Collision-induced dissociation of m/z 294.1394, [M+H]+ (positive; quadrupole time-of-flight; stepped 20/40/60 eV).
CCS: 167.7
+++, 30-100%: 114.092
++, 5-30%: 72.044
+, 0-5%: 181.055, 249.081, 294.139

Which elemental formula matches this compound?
C13H19N5OS
Functional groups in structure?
amide, thioether, pyrimidine
What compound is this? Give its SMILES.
Cc1cc2nnc(SCCCC(=O)N(C)C)n2c(C)n1
Molecule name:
4-({5,7-dimethyl-[1,2,4]triazolo[4,3-c]pyrimidin-3-yl}sulfanyl)-N,N-dimethylbutanamide
